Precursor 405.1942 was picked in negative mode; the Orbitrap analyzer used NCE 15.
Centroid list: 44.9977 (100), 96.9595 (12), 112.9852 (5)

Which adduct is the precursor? [M+HCOO]-
Identify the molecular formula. C19H25FN4O2
How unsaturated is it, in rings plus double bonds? 9
Proposed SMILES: CC(C)C(=O)NCC1CCCN(Cc2nc(-c3ccc(F)cc3)no2)C1
